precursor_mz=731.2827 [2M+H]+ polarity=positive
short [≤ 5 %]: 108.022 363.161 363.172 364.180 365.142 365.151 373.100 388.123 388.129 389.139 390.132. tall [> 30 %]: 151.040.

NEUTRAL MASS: 365.1376
FORMULA: C20H19N3O4
PRECURSOR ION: C40H39N6O8+
FRAGMENTS: 151.040 C8H7O3+
NAME: 4-methoxy-3-[3-(5-methyl-1,3,4-oxadiazol-2-yl)-1,2,3,4-tetrahydroisoquinoline-2-carbonyl]phenol
SMILES: COc1ccc(O)cc1C(=O)N1Cc2ccccc2CC1c1nnc(C)o1
INSTRUMENT: Bruker timsTOF Pro 2
COLLISION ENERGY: 60 eV
CCS: 262.5
